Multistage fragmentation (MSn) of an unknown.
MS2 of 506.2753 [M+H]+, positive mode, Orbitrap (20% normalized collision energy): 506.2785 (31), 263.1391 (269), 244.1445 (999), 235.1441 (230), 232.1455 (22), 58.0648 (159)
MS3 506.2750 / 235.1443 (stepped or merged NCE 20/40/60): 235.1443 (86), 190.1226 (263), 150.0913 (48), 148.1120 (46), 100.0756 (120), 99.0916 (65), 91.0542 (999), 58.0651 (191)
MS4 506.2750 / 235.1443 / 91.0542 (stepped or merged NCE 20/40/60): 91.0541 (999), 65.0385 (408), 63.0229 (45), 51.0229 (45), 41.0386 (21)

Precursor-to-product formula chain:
C28H36N5O4+, minus C15H17N3O2 gives C13H19N2O2+, minus C6H12N2O2 gives C7H7+
Question: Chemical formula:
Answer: C28H35N5O4
Question: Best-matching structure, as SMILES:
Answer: NC(C)(C)C(=O)NC(COCc1ccccc1)C(=O)N1CCC2=NN(C)C(=O)C2(Cc2ccccc2)C1
Question: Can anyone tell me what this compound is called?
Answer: Capromorelin
